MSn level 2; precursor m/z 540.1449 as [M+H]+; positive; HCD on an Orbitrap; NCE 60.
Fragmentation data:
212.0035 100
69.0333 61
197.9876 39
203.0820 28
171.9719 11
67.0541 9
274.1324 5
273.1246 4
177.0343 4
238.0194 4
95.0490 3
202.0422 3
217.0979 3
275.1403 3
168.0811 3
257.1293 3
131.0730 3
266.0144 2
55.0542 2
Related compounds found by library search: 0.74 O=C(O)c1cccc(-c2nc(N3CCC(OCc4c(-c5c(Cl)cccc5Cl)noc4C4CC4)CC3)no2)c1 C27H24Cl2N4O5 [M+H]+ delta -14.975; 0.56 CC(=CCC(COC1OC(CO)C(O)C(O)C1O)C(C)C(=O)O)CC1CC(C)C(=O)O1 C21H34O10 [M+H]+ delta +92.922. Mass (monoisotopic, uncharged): 539.1379. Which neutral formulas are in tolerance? C27H26F5NOS2 (0.0 ppm), C28H27Cl2N3O4 (-0.4 ppm), C21H24Cl2FN9O3 (+2.4 ppm), C21H29ClF2N3O7P (-4.4 ppm); 268 CHNOPSFCl formulas within 5 ppm. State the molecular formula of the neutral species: C28H27Cl2N3O4. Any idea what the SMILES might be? Cn1cc(C(=O)O)c2ccc(N3CCC(OCc4c(-c5c(Cl)cccc5Cl)noc4C4CC4)CC3)cc21.
